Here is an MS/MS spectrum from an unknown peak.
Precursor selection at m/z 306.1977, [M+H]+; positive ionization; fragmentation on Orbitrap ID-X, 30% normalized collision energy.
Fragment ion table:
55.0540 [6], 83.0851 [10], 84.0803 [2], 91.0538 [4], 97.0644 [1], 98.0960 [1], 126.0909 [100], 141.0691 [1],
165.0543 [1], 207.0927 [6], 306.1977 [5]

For [M+H]+ the neutral molecule weighs 306.1977 - 1.0073 = 305.1904.
A 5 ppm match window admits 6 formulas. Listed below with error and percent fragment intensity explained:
C17H24FN3O +0.3 ppm, 99%
C7H22F3N9O +1.6 ppm, 5%
C19H28ClN -2.0 ppm, 22%
C14H25F2N3O2 -3.5 ppm, 92%
C20H23N3 +4.0 ppm, 22%
On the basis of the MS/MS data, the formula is C17H24FN3O (+0.3 ppm; 7 rings and double bonds).
Product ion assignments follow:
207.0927 C11H12FN2O+, loss of C6H13N
126.0909 C7H12NO+, loss of C10H13FN2
83.0851 C6H11+, loss of C11H14FN3O
55.0540 C4H7+, loss of C13H18FN3O
Portions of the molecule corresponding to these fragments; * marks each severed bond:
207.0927 *C(=O)N1CCN(c2ccc(F)cc2)CC1
126.0909 *C(=O)N1CCC(C)CC1
83.0851 *CCC(C)CC*
With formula C17H24FN3O, the structure that explains the spectrum is CC1CCN(C(=O)N2CCN(c3ccc(F)cc3)CC2)CC1.
